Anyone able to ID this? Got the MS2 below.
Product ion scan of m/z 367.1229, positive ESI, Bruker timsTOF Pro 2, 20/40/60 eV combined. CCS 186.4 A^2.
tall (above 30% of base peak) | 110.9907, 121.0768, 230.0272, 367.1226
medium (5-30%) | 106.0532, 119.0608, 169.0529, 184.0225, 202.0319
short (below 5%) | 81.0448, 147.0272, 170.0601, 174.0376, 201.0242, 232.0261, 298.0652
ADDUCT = [M+H]+
FORMULA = C19H18N4O2S
NAME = N-{3-[2-(1H-imidazol-2-yl)pyrrolidine-1-carbonyl]phenyl}thiophene-2-carboxamide
SMILES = O=C(Nc1cccc(C(=O)N2CCCC2c2ncc[nH]2)c1)c1cccs1
